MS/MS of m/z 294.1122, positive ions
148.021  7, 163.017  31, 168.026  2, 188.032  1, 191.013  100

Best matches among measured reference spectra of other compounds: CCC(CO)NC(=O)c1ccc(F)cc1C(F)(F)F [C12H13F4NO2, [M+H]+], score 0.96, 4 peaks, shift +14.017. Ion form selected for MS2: [M+H]+. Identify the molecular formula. C13H15F4NO2. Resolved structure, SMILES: CC(C)C(CO)NC(=O)c1ccc(F)cc1C(F)(F)F. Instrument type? Bruker timsTOF Pro 2. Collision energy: 40 eV. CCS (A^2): 156.3.
